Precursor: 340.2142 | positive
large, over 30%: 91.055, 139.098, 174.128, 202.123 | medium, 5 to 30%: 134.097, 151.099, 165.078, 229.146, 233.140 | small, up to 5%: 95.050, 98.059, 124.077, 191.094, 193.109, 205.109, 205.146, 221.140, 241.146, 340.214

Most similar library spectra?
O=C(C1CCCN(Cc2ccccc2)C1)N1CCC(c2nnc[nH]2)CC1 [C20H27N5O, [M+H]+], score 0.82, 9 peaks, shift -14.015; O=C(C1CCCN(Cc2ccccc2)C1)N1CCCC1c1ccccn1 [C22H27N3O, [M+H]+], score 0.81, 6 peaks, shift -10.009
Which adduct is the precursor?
[M+H]+
From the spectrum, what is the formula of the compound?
C19H25N5O
Which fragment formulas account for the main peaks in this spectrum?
233.140 C12H17N4O+, 202.123 C13H16NO+, 174.128 C12H16N+, 165.078 C7H9N4O+, 151.099 C7H11N4+, 139.098 C6H11N4+, 134.097 C9H12N+, 91.055 C7H7+
What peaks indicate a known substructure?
91.055 = benzyl/tropylium
Which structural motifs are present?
amide; tertiary amine; benzene ring; piperidine
Which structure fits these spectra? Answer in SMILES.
C(c1ccccc1)N1CCCC(C(=O)Nc2nnc(C)n2C2CC2)C1
Instrument:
Bruker timsTOF Pro 2
Collision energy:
40 eV
CCS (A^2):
186.3
